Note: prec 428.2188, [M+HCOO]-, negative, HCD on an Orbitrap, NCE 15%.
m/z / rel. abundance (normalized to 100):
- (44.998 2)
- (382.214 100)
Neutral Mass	383.2209
Formula	C22H29N3O3
Fragments	382.214 C22H28N3O3-
Rdbe	10
Smiles	C1CCCCC1(CNC(=O)Cn1ccc(=O)c2ccccc21)N1CCOCC1
